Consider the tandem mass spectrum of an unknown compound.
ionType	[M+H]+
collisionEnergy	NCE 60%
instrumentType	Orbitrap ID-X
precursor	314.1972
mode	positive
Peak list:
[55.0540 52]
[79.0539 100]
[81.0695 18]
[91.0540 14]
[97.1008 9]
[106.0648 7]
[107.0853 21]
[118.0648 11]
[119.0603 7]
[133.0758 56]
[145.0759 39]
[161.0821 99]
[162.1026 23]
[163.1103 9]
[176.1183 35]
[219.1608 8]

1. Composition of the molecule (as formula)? C17H23N5O
2. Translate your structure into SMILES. Cc1ccc(-n2nnnc2CNC(=O)CCC2CCCC2)cc1
